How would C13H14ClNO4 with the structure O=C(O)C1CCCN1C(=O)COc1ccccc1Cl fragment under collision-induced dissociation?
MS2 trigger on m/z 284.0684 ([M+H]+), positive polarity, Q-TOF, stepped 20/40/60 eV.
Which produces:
70.067, 115 "C4H8N+"; 75.024, 70 "C6H3+"; 77.040, 186 "C6H5+"; 83.074, 43 "C5H9N+"; 100.077, 41 "C5H10NO+"; 111.001, 443 "C6H4Cl+"; 112.077, 59 "C6H10NO+"; 113.016, 275 "C6H6Cl+"; 128.071, 55 "C6H10NO2+"; 139.007, 40; 141.011, 448 "C7H6ClO+"; 156.066, 32 "C7H10NO3+"; 157.073, 33 "C7H11NO3+"; 210.069, 540 "C11H13ClNO+"; 238.064, 999 "C12H13ClNO2+"; 284.069, 202 "C13H15ClNO4+"
